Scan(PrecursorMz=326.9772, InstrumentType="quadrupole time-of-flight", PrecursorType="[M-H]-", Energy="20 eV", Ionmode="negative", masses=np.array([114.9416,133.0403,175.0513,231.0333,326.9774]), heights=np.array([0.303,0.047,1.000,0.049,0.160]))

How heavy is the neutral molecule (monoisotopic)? 327.9840. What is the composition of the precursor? C13H9Cl2N2O2S-. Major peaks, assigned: 175.0513 C9H7N2O2-; 133.0403 C7H5N2O-; 114.9416 C4ClS-. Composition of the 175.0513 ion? C9H7N2O2-. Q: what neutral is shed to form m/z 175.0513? C4H2Cl2S. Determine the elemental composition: C13H10Cl2N2O2S. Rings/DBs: 9. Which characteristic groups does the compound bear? amide, benzene ring, thiophene, aryl chloride. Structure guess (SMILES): CC(=O)Nc1cccc(NC(=O)c2cc(Cl)sc2Cl)c1. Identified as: 2,5-dichloro-N-(3-acetamidophenyl)thiophene-3-carboxamide.
